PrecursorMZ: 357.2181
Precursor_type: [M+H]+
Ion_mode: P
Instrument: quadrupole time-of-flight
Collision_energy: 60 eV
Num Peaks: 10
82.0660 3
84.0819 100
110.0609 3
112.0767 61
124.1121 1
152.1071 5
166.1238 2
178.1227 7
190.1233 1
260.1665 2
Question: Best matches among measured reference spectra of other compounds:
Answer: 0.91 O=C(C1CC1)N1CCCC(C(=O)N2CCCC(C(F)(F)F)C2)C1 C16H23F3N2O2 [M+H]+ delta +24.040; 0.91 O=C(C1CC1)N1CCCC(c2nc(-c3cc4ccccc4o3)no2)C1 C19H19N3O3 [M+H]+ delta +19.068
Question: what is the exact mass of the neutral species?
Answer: 356.2100
Question: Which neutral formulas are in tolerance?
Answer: C19H33O4P (-2.3 ppm), C21H28N2O3 (+2.3 ppm), C11H26F2N8O3 (+3.5 ppm), C18H29F5O (-8.5 ppm); 42 CHNOPSFCl formulas within 10 ppm
Question: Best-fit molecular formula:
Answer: C21H28N2O3
Question: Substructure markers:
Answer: 84.0819 = tetrahydropyridinium (piperidine type)
Question: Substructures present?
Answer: amide; benzene ring; piperidine
Question: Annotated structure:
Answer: O=C(C1CCCN(C(=O)C2CC2)C1)N1CCC(Oc2ccccc2)CC1
